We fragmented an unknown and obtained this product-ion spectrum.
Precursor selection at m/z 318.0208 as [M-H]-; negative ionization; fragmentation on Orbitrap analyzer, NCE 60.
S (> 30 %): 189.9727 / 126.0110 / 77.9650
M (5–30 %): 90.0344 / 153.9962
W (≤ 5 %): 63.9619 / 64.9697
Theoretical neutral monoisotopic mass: 319.0281
Write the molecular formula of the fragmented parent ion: C12H13ClNO5S-
Give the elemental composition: C12H14ClNO5S
IHD? 6
functional_groups: carboxylic acid, alcohol, sulfonamide, benzene ring, piperidine, aryl chloride
Assigned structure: O=C(O)C1(O)CCCN(S(=O)(=O)c2ccccc2Cl)C1
